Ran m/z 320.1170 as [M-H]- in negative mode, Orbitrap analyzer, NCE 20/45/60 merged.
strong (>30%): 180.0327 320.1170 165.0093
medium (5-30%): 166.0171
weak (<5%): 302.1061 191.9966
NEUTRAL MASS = 321.1244
PRECURSOR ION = C16H19ClN3O2-
FRAGMENTS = 180.0327 C8H7ClN3-, 166.0171 C7H5ClN3-
FORMULA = C16H20ClN3O2
RDBE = 8
SMILES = Cn1c(NC(=O)CCC2CCOCC2)nc2c(Cl)cccc21
